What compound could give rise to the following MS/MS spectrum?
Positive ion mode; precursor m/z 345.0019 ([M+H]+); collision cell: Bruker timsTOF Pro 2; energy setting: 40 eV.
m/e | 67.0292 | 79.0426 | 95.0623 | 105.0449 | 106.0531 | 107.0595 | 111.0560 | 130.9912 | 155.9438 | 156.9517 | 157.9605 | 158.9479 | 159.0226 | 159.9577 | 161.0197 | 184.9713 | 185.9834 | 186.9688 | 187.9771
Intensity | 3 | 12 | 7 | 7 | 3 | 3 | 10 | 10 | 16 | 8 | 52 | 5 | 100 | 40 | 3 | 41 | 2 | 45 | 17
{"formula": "C11H13BrN4O2S", "smiles": "CCn1cc(S(=O)(=O)N(C)c2ncccc2Br)cn1"}
